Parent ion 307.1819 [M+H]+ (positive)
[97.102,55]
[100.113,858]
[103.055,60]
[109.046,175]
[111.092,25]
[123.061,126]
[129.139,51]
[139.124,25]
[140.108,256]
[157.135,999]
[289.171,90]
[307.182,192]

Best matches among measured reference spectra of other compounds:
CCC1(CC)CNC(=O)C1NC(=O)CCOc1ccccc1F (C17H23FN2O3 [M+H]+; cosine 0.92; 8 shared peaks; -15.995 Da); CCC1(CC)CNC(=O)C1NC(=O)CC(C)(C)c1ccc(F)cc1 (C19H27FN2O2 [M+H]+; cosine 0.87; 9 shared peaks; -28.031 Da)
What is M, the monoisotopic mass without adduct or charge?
306.1744
Neutral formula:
C17H23FN2O2
Q: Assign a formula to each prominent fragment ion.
157.135 C8H17N2O+, 140.108 C8H14NO+, 100.113 C6H14N+
Output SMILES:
N1CC(CC)(CC)C(NC(=O)CCc2ccc(F)cc2)C1=O
Which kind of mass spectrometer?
Bruker timsTOF Pro 2
Collision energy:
stepped 20/40/60 eV
Collision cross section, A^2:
165.6
